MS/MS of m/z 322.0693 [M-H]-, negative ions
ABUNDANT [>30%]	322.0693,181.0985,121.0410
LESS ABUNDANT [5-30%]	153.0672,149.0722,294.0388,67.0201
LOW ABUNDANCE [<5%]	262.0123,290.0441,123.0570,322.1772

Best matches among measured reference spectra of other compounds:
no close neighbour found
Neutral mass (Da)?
323.0762
Formula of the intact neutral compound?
C14H17N3O2S2
Assign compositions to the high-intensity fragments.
294.0388 C12H12N3O2S2-; 290.0441 C13H12N3OS2-; 262.0123 C11H8N3OS2-
Neutral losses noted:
C2H4 (ethylene) to 294.0388, CH4O (methanol) to 290.0441
Which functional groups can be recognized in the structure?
amide; methoxy; thiophene
Structure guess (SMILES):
COCCC1(C(=O)Nc2nc(-c3ccsc3)ns2)CCC1
Name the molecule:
1-(2-methoxyethyl)-N-[3-(thiophen-3-yl)-1,2,4-thiadiazol-5-yl]cyclobutane-1-carboxamide
Instrument:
Bruker timsTOF Pro 2
Which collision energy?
stepped 20/40/60 eV
Collision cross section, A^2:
179.7
